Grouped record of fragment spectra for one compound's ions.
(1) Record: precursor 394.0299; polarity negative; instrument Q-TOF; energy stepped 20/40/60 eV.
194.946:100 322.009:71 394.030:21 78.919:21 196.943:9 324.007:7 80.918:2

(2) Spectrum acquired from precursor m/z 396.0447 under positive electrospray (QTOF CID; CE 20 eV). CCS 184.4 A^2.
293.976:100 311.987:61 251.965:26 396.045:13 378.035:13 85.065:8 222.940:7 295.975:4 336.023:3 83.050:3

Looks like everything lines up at 395.0372 from 394.0299 as [M-H]-; 395.0374 from 396.0447 as [M+H]+ neutral.
Question: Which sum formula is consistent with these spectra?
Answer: C17H18BrNO5
Question: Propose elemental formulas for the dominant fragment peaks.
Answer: from the [M+H]+ precursor, 378.035 C17H17BrNO4+, 311.987 C12H11BrNO4+, 293.976 C12H9BrNO3+, 251.965 C10H7BrNO2+, 85.065 C5H9O+
Question: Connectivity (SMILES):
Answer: O=C(O)CCN(C(=O)c1cc2cc(Br)ccc2o1)C1CCOCC1
